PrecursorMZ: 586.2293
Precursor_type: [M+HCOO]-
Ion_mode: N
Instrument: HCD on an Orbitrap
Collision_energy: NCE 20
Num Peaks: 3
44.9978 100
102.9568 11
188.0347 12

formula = C29H35NO9
precursor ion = C30H36NO11-
class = Steroids and steroid derivatives / Steroid lactones
smiles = CC(=O)OCC1(C)C(OC(C)=O)CCC2(C)C1CC(O)C1(C)Oc3cc(-c4cccnc4)oc(=O)c3C(O)C21
name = 7-deacetylpyripyropene A
main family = Trichocomaceae
